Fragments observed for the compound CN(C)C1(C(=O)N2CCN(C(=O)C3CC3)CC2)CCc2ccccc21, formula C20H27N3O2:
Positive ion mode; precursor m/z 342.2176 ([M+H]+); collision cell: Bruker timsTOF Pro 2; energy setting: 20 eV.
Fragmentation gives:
143.0497:93[C10H7O+] 155.1184:274[C8H15N2O+] 160.1129:29[C11H14N+] 229.1344:190[C14H17N2O+] 297.1603:999[C18H21N2O2+] 342.2186:36[C20H28N3O2+]
